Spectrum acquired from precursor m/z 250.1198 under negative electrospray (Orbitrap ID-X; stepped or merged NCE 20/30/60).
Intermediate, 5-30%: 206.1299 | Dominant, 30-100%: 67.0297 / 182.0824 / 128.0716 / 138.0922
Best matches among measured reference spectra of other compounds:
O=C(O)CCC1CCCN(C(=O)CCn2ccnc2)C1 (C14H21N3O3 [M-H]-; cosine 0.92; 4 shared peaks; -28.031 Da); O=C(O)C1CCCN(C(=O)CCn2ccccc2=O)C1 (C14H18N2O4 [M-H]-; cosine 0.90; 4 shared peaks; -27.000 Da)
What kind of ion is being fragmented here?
[M-H]-
Predicted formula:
C12H17N3O3
Which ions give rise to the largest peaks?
182.0824 C9H12NO3-, 128.0716 C6H10NO2-, 67.0297 C3H3N2-
Structure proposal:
O=C(O)CC1CCCN1C(=O)CCn1cccn1
